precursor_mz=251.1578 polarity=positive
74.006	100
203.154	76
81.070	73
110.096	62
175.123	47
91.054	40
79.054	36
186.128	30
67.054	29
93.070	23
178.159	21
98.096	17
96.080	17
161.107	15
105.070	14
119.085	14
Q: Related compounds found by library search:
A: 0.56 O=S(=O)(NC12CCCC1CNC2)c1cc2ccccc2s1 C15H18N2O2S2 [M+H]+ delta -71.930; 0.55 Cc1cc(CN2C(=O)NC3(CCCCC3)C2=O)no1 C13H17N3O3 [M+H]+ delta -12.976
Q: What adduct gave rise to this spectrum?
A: [M+H]+
Q: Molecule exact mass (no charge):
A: 250.1504
Q: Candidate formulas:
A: C14H22N2S (+0.6 ppm), C13H24ClFO (+2.2 ppm), C12H24FO2P (+2.9 ppm), C11H23FN2OS (-4.0 ppm), C11H20F2N2O2 (+5.0 ppm)
Q: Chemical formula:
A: C14H22N2S
Q: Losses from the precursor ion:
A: CH4S (methanethiol) to 203.154
Q: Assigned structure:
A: CSC1=NC2(CCCCC2)C2=C(CCCC2)N1
Q: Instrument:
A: Orbitrap ID-X
Q: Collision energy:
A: NCE 60%
